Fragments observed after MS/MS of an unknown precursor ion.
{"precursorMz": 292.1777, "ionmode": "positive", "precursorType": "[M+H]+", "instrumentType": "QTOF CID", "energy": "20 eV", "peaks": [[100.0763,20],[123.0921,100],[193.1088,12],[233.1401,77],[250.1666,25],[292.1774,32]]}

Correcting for [M+H]+, the parent compound comes out at 292.1777 - 1.0073 = 291.1704 Da.
Within 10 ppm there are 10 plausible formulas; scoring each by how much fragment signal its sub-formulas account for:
C12H26N3O3P -2.6 ppm, 100%
C14H21N5O2 +3.1 ppm, 100%
C9H22ClN9 +6.0 ppm, 100%
C14H21N5O2 and C9H22ClN9 tie on the fragments. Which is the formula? C14H21N5O2 (+3.1 ppm, RDBE 7).
Annotated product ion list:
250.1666 C12H20N5O+, loss of ketene (C2H2O)
233.1401 C12H17N4O+, loss of C2H5NO
193.1088 C9H13N4O+, loss of C5H9NO
123.0921 C7H11N2+, loss of C7H11N3O2
100.0763 C5H10NO+, loss of C9H12N4O
Solution: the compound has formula C14H21N5O2 and SMILES CC(=O)NC(C)(C)c1noc(C(C)c2c(C)n[nH]c2C)n1.
